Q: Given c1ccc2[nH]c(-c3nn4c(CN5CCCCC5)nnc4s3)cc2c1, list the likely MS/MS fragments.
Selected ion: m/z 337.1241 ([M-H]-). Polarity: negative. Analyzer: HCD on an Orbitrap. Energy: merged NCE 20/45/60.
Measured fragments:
57.975:65 141.045:999 155.048:212 196.078:37 253.042:89[C12H7N5S-] 337.124:937[C17H17N6S-]
